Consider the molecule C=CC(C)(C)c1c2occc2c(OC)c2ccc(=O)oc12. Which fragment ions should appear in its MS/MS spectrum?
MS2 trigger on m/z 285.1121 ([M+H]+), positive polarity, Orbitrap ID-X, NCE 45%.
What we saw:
idx | m/z | Int. | assignment
--- | --- | --- | ---
1 | 183.0805 | 0.03 | C13H11O+
2 | 199.0754 | 0.04 | C13H11O2+
3 | 201.0547 | 0.04 | 
4 | 211.0754 | 0.06 | C14H11O2+
5 | 213.0549 | 0.03 | C13H9O3+
6 | 225.0913 | 0.02 | C15H13O2+
7 | 227.0340 | 0.11 | 
8 | 227.0705 | 0.10 | C14H11O3+
9 | 240.0418 | 0.05 | C14H8O4+
10 | 253.0497 | 0.12 | 
11 | 255.0653 | 1.00 | C15H11O4+
12 | 268.0732 | 0.06 | C16H12O4+
13 | 269.0813 | 0.05 | C16H13O4+
14 | 270.0892 | 0.03 | C16H14O4+
15 | 285.1121 | 0.03 | C17H17O4+
